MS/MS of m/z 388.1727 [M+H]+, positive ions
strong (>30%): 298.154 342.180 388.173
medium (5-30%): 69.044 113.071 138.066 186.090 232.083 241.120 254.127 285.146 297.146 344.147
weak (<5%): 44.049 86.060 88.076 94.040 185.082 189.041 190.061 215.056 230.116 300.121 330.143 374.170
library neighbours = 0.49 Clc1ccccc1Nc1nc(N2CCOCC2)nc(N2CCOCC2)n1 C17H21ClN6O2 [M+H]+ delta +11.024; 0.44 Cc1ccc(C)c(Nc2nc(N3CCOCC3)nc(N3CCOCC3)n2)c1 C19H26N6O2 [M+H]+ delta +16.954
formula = C17H21N7O4
fragments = 344.147 C15H18N7O3+, 342.180 C17H22N6O2+, 285.146 C14H17N6O+, 241.120 C12H13N6+, 232.083 C10H10N5O2+
smiles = O=[N+]([O-])c1ccc(Nc2nc(N3CCOCC3)nc(N3CCOCC3)n2)cc1
instrument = Orbitrap ID-X
collision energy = stepped or merged NCE 20/60
